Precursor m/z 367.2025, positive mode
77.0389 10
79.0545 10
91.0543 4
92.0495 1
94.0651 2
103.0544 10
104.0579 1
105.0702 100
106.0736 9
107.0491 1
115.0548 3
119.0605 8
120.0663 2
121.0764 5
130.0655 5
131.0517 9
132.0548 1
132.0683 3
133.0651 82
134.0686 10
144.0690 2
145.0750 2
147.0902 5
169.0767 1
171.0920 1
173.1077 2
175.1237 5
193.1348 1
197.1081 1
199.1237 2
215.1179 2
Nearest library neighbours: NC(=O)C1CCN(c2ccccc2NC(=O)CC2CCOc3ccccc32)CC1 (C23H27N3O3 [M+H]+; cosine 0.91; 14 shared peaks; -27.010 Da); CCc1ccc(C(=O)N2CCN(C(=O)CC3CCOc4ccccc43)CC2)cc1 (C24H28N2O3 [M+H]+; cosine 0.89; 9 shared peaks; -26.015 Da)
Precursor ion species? [M+H]+
Give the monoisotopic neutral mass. 366.1943
Formula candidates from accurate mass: C22H26N2O3 (+2.4 ppm), C27H26O (-8.6 ppm), C20H25F3N2O (+9.1 ppm); 50 CHNOPSFCl formulas within 10 ppm
Proposed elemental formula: C22H26N2O3
Any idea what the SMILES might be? O=C(CC1CCOc2ccccc21)Nc1ccccc1N1CCC(O)CC1
Compound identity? 2-(3,4-dihydro-2H-1-benzopyran-4-yl)-N-[2-(4-hydroxypiperidin-1-yl)phenyl]acetamide
MS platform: Bruker timsTOF Pro 2
CE: 60 eV
Collision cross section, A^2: 184.1
